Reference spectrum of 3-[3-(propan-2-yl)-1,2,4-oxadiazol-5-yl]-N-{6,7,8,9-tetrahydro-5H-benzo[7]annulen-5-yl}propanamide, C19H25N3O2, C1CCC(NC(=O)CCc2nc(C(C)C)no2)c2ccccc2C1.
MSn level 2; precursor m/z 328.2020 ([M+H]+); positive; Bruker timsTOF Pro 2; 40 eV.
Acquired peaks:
[91.055,10] C7H7+ / [105.070,8] C8H9+ / [115.055,3] C9H7+ / [116.063,3] C9H8+ / [117.071,30] C9H9+ / [125.035,7] C5H5N2O2+ / [130.078,7] C10H10+ / [143.086,6] C11H11+ / [145.102,100] C11H13+
